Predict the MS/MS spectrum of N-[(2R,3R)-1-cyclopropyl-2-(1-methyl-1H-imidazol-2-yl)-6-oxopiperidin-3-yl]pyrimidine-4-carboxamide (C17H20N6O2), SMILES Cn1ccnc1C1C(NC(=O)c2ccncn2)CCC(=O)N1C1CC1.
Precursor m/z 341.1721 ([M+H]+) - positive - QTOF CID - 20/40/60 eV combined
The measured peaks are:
#1 83.0615 / 8 "C4H7N2+"
#2 95.0613 / 10 "C5H7N2+"
#3 133.0770 / 12 "C8H9N2+"
#4 150.0672 / 8 "C7H8N3O+"
#5 160.0878 / 9 "C9H10N3+"
#6 162.0675 / 12 "C8H8N3O+"
#7 176.0827 / 61 "C9H10N3O+"
#8 204.0777 / 75 "C10H10N3O2+"
#9 218.1291 / 19 "C12H16N3O+"
#10 240.1252 / 17 "C13H14N5+"
#11 241.1127 / 11
#12 256.1206 / 12 "C13H14N5O+"
#13 284.1146 / 83 "C14H14N5O2+"
#14 323.1624 / 29 "C17H19N6O+"
#15 341.1725 / 100 "C17H21N6O2+"
Ion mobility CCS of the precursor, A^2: 179.5
